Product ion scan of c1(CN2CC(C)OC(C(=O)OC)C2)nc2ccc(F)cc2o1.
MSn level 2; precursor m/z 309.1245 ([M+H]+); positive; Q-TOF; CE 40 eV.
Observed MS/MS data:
84.082 (8, C5H10N+), 86.061 (7, C4H8NO+), 87.045 (4, C4H7O2+), 112.076 (29, C6H10NO+), 114.092 (3, C6H12NO+), 144.103 (15, C7H14NO2+), 150.036 (8, C8H5FNO+), 172.098 (100, C8H14NO3+)
